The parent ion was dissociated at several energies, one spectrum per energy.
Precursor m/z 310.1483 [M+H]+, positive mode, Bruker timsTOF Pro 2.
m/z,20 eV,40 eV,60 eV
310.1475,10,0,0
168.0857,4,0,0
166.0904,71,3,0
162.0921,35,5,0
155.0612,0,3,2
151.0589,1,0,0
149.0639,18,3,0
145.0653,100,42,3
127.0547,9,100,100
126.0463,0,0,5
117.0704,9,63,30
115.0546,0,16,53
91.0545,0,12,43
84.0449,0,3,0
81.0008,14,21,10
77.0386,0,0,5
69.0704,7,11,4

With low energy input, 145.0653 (C10H9O+) is the prominent product ion; with high energy input, 127.0547 (C10H7+) is.
FRAGMENTS: 166.0904 C6H16NO2S+; 162.0921 C10H12NO+; 149.0639 C6H13O2S+; 145.0653 C10H9O+; 127.0547 C10H7+; 117.0704 C9H9+; 115.0546 C9H7+; 91.0545 C7H7+
FORMULA: C16H23NO3S
SMILES: C1(c2ccccc2)CC1C(=O)NC(C)(C)CCS(C)(=O)=O
